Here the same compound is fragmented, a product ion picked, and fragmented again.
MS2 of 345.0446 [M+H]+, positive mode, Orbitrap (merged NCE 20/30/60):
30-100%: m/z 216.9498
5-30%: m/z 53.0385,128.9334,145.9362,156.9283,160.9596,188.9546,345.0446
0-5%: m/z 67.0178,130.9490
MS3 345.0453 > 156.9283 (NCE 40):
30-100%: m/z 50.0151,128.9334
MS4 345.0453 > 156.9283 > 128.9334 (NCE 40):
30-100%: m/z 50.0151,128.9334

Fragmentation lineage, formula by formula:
C13H18BrN2O4+ -(C8H16N2O3)-> C5H2BrO+ -(CO)-> C4H2Br+
1. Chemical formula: C13H17BrN2O4
2. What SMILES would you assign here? COC(=O)c1cc(Br)oc1CN1CCN(C(C)=O)CC1
